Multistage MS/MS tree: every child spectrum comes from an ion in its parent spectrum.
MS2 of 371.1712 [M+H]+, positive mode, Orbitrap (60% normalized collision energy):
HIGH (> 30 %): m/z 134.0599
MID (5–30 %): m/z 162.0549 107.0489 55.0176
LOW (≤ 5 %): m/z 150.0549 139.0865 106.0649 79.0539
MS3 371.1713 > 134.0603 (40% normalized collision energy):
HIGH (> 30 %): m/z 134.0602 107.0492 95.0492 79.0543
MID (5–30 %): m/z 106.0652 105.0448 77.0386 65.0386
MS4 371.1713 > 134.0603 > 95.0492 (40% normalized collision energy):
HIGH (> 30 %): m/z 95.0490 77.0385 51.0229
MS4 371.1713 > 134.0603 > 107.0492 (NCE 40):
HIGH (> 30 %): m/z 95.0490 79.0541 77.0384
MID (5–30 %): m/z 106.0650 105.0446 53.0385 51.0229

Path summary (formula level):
C19H23N4O4+ -(C11H15N3O3)-> C8H8NO+ -(C2HN)-> C6H7O+
C19H23N4O4+ -(C11H15N3O3)-> C8H8NO+ -(CHN)-> C7H7O+
formula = C19H22N4O4
smiles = c12ccccc1N(CCC(=O)N1CCCC(c3nc(C)no3)C1)C(=O)CO2
